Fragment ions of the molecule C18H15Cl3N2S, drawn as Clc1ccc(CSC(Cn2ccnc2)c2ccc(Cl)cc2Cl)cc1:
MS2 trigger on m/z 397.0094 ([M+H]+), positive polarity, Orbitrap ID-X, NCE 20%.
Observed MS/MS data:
mz 125.0151 intens 100.0 C7H6Cl+, mz 183.0032 intens 74.2 C9H8ClS+, mz 328.9731 intens 6.1 C15H12Cl3S+, mz 294.9858 intens 5.1, mz 158.9764 intens 3.8 C7H5Cl2+
